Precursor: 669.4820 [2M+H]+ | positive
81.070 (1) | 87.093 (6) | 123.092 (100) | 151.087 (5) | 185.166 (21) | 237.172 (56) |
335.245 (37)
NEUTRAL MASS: 334.2369
FORMULA: C18H30N4O2
SMILES: Cc1n[nH]c(C)c1C(C)C(=O)N1CCN(C(=O)CCC(C)C)CC1
INSTRUMENT: Bruker timsTOF Pro 2
COLLISION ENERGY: 60 eV
CCS: 256.2
